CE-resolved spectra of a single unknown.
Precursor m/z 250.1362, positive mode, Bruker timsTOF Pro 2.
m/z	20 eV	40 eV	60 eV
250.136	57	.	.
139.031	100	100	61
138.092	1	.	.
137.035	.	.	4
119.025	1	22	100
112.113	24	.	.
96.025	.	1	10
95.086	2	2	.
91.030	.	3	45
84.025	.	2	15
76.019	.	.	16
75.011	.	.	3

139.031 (C6H4FN2O+) is most intense at low collision energy but is overtaken by 119.025 (C6H3N2O+) at high collision energy.
adduct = [M+H]+
fragments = 139.031 C6H4FN2O+, 119.025 C6H3N2O+, 112.113 C7H14N+, 96.025 C5H3FN+, 91.030 C5H3N2+, 76.019 C5H2N+
formula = C13H16FN3O
name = N-(6-fluoropyridin-3-yl)-6-azaspiro[3.4]octane-6-carboxamide
smiles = C12(CCC1)CCN(C(=O)Nc1ccc(F)nc1)C2
